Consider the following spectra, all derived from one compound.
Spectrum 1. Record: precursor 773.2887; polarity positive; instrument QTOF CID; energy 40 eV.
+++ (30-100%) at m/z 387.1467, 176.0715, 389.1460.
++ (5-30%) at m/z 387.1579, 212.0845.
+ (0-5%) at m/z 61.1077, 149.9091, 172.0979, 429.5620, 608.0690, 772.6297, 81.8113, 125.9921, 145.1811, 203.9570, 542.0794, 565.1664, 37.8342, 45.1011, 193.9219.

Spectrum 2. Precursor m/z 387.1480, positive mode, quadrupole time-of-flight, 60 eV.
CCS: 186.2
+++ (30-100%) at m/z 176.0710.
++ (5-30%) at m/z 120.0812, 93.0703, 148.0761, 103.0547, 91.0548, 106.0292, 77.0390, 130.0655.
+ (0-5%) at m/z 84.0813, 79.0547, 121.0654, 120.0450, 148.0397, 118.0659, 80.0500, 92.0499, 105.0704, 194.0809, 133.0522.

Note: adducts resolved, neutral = 386.1407 from 773.2887 as [2M+H]+, 386.1407 from 387.1480 as [M+H]+.
{"formula": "C21H23ClN2O3", "fragments": "from the [M+H]+ precursor, 176.0710 C10H10NO2+; 148.0761 C9H10NO+; 120.0812 C8H10N+; 103.0547 C8H7+; 93.0703 C7H9+", "smiles": "O=C(c1cc2c([nH]c1=O)CCCC2)N1CCCC(Oc2ccccc2Cl)C1", "name": "3-[3-(2-chlorophenoxy)piperidine-1-carbonyl]-1,2,5,6,7,8-hexahydroquinolin-2-one"}
